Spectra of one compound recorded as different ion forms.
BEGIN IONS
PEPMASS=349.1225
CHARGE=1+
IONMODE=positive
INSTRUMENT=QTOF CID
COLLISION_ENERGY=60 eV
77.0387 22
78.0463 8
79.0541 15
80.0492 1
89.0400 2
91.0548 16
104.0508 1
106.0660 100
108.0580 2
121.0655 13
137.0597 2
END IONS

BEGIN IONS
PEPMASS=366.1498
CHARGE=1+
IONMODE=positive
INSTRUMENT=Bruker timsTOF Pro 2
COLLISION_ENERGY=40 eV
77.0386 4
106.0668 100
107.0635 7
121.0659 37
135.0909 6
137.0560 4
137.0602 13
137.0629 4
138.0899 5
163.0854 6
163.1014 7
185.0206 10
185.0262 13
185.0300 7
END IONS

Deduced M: 348.1152 from 349.1225 as [M+H]+, 348.1160 from 366.1498 as [M+NH4]+.
- Elemental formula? C17H20N2O4S
- Identify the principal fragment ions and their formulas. from the [M+NH4]+ precursor, 185.0262 C8H9O3S+; 163.0854 C9H11N2O+; 135.0909 C8H11N2+; 121.0659 C8H9O+; 106.0668 C7H8N+
- Give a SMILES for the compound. CNC(=O)Cc1ccc(NS(=O)(=O)c2ccc(OC)cc2C)cc1
